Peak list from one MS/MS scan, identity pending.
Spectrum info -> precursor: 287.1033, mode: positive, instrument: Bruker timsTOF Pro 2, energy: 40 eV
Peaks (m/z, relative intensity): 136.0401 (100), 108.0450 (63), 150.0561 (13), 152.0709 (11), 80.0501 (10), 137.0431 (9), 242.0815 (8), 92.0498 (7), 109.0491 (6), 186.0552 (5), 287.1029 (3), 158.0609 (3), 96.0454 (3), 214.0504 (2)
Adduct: [M+H]+
Fragments: 242.0815 C14H12NO3+, 152.0709 C8H10NO2+, 150.0561 C8H8NO2+, 136.0401 C7H6NO2+, 108.0450 C6H6NO+, 92.0498 C6H6N+, 80.0501 C5H6N+
Neutral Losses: CH3NO (formamide (or NH3 + CO)) to 242.0815
Formula: C15H14N2O4
Smiles: c1(C)cc(=O)[nH]cc1C(=O)Nc1ccc2c(c1)OCCO2
